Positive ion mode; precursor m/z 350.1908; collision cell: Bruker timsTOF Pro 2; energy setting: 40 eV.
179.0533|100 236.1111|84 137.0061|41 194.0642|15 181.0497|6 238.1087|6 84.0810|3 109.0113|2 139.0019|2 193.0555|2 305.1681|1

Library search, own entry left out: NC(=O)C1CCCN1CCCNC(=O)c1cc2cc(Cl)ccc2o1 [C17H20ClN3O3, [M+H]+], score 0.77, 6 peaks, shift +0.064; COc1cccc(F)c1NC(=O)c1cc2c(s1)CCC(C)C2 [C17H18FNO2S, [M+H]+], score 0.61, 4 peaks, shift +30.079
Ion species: [M+H]+
Candidate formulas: C18H27N3O2S (+3.2 ppm), C13H28ClN7S (+5.7 ppm), C20H28ClNO2 (+7.6 ppm), C15H23N7O3 (-7.8 ppm); 36 CHNOPSFCl formulas within 10 ppm
What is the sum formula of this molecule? C18H27N3O2S
What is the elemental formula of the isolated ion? C18H28N3O2S+
Which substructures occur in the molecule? amide; tertiary amine; thioether; benzene ring; pyrrolidine
Putative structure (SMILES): CC(C)Sc1ccc(C(=O)NCCCN2CCCC2C(N)=O)cc1
